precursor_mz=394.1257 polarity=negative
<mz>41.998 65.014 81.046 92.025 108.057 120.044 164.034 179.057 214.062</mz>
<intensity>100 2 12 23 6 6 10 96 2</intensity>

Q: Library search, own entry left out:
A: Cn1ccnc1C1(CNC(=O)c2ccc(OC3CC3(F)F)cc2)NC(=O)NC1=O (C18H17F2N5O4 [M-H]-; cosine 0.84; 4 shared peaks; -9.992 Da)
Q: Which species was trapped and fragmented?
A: [M-H]-
Q: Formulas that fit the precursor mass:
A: C12H28Cl2FN5O2S (+1.3 ppm), C18H17N7O4 (-3.1 ppm), C18H22FN3O4S (+3.7 ppm), C11H22F4N5O4P (-4.0 ppm); 66 CHNOPSFCl formulas within 5 ppm
Q: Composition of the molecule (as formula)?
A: C18H17N7O4
Q: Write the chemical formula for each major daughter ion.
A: 179.057 C7H7N4O2-, 164.034 C6H4N4O2-, 108.057 C5H6N3-, 81.046 C4H5N2-, 41.998 CNO-
Q: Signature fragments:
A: 41.998 = cyanate
Q: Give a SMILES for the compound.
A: Cn1ccnc1C1(CNC(=O)c2ccc(-n3cc[nH]c3=O)cc2)NC(=O)NC1=O
Q: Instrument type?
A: Orbitrap ID-X, MSn scans merged into one pseudo-MS2
Q: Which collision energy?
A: NCE 20/30/40/60 merged
